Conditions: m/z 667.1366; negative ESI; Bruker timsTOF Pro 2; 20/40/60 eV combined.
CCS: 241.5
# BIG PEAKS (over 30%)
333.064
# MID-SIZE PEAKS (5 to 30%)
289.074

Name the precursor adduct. [2M-H]-
Enter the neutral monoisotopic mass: 334.0720
What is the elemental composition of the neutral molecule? C16H15ClN2O4
